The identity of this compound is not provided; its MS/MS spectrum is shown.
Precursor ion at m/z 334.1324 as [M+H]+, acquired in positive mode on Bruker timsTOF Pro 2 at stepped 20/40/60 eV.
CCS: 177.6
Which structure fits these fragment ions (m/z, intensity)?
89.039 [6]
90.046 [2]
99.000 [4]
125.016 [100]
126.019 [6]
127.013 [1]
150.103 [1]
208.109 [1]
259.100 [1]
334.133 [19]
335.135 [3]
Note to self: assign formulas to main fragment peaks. 125.016 C7H6Cl+, 89.039 C7H5+
What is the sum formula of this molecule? C17H20ClN3O2
How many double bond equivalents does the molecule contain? 9
In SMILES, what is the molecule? Cn1cc(C2CCN(C(=O)COCc3ccccc3Cl)C2)cn1
Common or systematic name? 2-[(2-chlorophenyl)methoxy]-1-[3-(1-methyl-1H-pyrazol-4-yl)pyrrolidin-1-yl]ethan-1-one
